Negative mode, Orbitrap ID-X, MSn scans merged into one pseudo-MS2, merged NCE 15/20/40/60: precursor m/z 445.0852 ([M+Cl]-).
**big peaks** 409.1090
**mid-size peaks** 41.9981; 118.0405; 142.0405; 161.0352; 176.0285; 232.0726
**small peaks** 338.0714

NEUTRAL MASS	410.1161
FORMULA	C19H18N6O3S
FRAGMENTS	409.1090 C19H17N6O3S-, 338.0714 C16H12N5O2S-, 232.0726 C11H10N3O3-, 176.0285 C8H6N3S-, 41.9981 CNO-
DIAGNOSTIC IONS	41.9981 = cyanate
GROUPS	amide; benzene ring; pyridine; thiazole
SMILES	NC(=O)CCNC(=O)c1ccc(NC(=O)c2csc(Nc3ccccn3)n2)cc1
